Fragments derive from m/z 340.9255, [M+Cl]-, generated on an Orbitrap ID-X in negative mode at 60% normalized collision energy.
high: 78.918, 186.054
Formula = C13H8BrClN2
Groups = benzene ring; imidazole; aryl chloride; aryl bromide
Smiles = Clc1ccc2nc(-c3cccc(Br)c3)[nH]c2c1
